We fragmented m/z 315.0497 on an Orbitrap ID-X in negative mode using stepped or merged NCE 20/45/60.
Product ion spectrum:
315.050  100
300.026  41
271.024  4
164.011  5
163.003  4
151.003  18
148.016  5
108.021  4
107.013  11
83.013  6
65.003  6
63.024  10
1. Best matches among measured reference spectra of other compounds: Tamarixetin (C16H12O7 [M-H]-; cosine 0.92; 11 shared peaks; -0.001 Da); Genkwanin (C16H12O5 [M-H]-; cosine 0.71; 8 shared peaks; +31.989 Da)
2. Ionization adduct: [M-H]-
3. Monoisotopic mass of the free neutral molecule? 316.0583
4. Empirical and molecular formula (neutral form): C16H12O7
5. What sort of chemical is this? Flavones
6. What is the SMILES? COc1cc(-c2oc3cc(O)cc(O)c3c(=O)c2O)ccc1O
7. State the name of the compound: Isorhamnetin
8. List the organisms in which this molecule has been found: Ginkgo biloba, Hippophae rhamnoides, Astragalus mongholicus and 142 more
